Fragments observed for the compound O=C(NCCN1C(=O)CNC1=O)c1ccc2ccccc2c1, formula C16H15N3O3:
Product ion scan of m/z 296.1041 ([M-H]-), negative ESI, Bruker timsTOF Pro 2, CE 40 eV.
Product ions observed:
mz,intensity
99.0205,100
213.1037,5
127.0547,5
Ion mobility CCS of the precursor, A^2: 172.8
